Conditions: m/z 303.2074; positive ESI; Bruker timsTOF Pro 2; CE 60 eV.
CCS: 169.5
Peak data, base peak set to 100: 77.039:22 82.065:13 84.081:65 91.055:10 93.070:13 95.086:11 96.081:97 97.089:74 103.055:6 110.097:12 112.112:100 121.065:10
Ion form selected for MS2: [M+H-H2O]+
What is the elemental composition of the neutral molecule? C18H28N2O3
Name: N-[2-(3-ethoxyphenyl)ethyl]-2-(2-hydroxypropan-2-yl)pyrrolidine-1-carboxamide
Assigned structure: CCOc1cccc(CCNC(=O)N2CCCC2C(C)(C)O)c1
